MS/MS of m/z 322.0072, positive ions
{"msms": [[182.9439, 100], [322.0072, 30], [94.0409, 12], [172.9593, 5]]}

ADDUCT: [M+H]+
NEUTRAL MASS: 321.0001
FORMULA: C14H12BrNO3
SMILES: Cc1cc(OC(=O)c2ccccc2Br)cc(=O)n1C
NAME: 1,6-dimethyl-2-oxo-1,2-dihydro-4-pyridinyl 2-bromobenzoate
INSTRUMENT: Orbitrap ID-X
COLLISION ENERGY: merged NCE 20/30/60
